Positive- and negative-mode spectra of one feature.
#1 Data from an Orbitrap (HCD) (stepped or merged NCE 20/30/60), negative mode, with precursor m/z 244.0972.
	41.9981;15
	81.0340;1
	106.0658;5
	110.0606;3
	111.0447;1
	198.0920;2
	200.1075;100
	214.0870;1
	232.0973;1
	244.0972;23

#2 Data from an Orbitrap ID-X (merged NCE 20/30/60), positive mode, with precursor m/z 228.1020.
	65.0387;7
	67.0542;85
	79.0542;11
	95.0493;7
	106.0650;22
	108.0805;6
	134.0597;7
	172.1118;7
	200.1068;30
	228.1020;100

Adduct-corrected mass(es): 245.1045 from 244.0972 as [M-H]-, 245.1053 from 228.1020 as [M+H-H2O]+.
Q: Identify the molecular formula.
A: C14H15NO3
Q: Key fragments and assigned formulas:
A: from the [M+H-H2O]+ precursor, 200.1068 C13H14NO+, 134.0597 C8H8NO+, 106.0650 C7H8N+, 79.0542 C6H7+, 67.0542 C5H7+
Q: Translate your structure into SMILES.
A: Cc1ccc(NC(=O)C2CC=CC2)cc1C(=O)O
